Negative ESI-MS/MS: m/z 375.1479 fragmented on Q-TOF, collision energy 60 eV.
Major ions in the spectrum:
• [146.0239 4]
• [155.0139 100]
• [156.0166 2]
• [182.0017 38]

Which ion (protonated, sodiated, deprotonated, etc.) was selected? [M-H]-
State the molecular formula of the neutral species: C20H25ClN2O3
Elucidated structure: c1(NC(=O)CN(CC(O)CC)c2ccccc2)cc(C)c(Cl)cc1OC
Assigned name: N-(4-chloro-2-methoxy-5-methylphenyl)-2-[(2-hydroxybutyl)(phenyl)amino]acetamide
